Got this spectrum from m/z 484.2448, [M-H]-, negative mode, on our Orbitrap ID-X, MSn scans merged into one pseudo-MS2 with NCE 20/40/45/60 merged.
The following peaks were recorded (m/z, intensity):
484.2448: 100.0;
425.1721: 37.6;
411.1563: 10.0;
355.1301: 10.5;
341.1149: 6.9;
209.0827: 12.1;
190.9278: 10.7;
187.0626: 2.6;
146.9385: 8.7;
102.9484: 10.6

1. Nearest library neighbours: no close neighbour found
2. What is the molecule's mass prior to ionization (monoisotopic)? 485.2539
3. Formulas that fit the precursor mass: C20H44N3O4PS2 (+2.0 ppm), C19H32F5N7O2 (-3.5 ppm), C27H31N7O2 (-3.8 ppm), C29H34F3NO2 (-4.3 ppm); 73 CHNOPSFCl formulas within 5 ppm
4. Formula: C27H31N7O2
5. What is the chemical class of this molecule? Benzenoids > Benzene and substituted derivatives > Anilides
6. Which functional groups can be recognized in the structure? amide, methoxy, tertiary amine, aniline nitrogen, benzene ring, indole, pyrimidine
7. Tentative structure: C=CC(=O)Nc1cc(Nc2nccc(-c3c[nH]c4ccccc34)n2)c(OC)cc1N(C)CCN(C)C
